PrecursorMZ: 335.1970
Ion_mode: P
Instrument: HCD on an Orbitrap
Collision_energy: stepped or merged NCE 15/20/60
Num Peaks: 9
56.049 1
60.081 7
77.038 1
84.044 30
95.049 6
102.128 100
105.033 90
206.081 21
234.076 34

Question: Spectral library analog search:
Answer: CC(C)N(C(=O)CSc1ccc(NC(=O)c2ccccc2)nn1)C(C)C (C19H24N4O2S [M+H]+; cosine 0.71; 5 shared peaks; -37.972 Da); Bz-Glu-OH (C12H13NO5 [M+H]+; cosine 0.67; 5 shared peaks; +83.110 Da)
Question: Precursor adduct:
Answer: [M+H]+
Question: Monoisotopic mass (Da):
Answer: 334.1893
Question: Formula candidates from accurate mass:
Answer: C18H26N2O4 (+1.4 ppm), C15H27FN2O5 (-2.0 ppm), C19H22N6 (-2.6 ppm); 13 CHNOPSFCl formulas within 5 ppm
Question: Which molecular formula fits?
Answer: C18H26N2O4
Question: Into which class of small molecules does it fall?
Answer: Carboxylic acids and derivatives / Amino acids, peptides, and analogues
Question: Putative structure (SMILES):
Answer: c1ccccc1C(=O)NC(CCC(=O)O)C(=O)N(CCC)CCC
Question: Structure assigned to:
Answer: proglumide
